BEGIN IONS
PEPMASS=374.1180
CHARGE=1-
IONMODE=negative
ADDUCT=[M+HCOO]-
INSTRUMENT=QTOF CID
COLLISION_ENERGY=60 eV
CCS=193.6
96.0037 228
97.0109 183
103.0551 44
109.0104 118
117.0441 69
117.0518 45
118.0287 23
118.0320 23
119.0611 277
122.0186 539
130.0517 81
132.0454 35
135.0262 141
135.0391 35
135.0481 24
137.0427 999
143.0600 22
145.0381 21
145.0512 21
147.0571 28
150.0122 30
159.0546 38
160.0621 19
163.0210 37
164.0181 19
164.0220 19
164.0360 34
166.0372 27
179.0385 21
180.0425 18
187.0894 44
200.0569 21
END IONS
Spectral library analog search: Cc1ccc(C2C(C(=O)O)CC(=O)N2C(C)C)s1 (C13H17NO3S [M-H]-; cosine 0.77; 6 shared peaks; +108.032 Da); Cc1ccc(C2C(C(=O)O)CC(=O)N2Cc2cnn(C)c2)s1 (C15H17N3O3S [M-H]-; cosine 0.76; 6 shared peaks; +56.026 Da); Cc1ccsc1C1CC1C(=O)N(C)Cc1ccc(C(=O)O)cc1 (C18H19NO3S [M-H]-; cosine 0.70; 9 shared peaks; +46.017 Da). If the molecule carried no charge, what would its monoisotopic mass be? 329.1198. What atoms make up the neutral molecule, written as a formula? C17H19N3O2S. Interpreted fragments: 137.0427 C8H9S-; 135.0262 C8H7S-; 119.0611 C7H7N2-; 97.0109 C5H5S-; 96.0037 C5H4S-. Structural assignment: Cc1ccc(C2CC2C(=O)NCc2cccc(NC(N)=O)c2)s1.
